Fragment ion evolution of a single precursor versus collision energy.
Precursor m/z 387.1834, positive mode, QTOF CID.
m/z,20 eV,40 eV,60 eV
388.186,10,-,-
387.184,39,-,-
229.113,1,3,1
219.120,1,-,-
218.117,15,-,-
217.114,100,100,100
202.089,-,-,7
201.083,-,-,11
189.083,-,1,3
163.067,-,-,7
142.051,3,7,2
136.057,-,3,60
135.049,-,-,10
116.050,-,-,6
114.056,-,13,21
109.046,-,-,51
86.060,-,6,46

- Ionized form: [M+H]+
- Which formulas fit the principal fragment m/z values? 217.114 C13H14FN2+, 201.083 C12H10FN2+, 114.056 C5H8NO2+, 109.046 C7H6F+, 86.060 C4H8NO+
- what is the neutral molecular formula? C20H23FN4O3
- Molecular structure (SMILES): CC1(C)CN(C(=O)CN2CCOCC2=O)C1c1nccn1-c1ccc(F)cc1
